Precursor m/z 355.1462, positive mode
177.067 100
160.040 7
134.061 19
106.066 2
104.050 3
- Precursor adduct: [M+H]+
- what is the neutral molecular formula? C20H19FN2O3
- SMILES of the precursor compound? Cc1ccc2oc(C(=O)NC3(c4cccc(F)c4)CCOCC3)cc2n1
- Assigned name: N-[4-(3-fluorophenyl)oxan-4-yl]-5-methylfuro[3,2-b]pyridine-2-carboxamide
- Instrument: Bruker timsTOF Pro 2
- CE: 40 eV
- CCS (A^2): 193.4
